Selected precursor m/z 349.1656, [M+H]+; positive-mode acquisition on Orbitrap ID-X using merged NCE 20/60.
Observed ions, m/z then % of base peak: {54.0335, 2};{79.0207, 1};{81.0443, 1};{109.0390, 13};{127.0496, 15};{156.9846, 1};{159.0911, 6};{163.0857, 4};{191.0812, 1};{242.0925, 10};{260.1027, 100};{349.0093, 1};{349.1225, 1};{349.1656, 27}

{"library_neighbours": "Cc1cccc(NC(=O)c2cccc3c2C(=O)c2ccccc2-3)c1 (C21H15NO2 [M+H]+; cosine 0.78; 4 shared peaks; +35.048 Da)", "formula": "C20H20N4O2", "fragments": "242.0925 C13H12N3O2+, 109.0390 C5H5N2O+", "smiles": "Cc1ccc(NC(=O)c2cc(C(=O)Nc3ccc(C)cc3)n(C)n2)cc1"}
